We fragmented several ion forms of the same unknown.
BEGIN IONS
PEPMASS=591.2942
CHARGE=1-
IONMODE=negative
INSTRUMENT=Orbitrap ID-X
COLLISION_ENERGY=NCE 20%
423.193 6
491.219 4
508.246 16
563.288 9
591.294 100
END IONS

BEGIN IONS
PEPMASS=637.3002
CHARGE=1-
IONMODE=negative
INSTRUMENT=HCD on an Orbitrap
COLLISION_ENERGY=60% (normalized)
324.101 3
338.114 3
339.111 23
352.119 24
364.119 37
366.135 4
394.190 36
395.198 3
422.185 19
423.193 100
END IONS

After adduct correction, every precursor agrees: 592.3015 from 591.2942 as [M-H]-; 592.3020 from 637.3002 as [M+HCOO]-.
Formula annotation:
C32H36N10O2
Assign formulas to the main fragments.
from the [M-H]- precursor, 508.246 C29H30N7O2-; 491.219 C29H27N6O2-; 423.193 C25H23N6O-
Which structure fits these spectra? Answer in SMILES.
[nH]1c(-c2ccc3nc(-c4cccc(OCCCC(=O)NCCCN=[N+]=[N-])c4)[nH]c3c2)nc2ccc(N3CCN(C)CC3)cc12
Which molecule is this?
Targapremir-210
